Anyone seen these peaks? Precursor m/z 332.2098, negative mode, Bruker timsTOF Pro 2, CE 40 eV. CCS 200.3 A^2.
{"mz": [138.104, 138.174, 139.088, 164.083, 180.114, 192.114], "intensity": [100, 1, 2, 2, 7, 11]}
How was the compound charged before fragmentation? [M-H]-. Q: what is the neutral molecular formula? C17H27N5O2. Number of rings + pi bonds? 7. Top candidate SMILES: CC(C)(C)c1cc(NC(=O)CCCc2nc(C(C)(C)C)no2)[nH]n1.
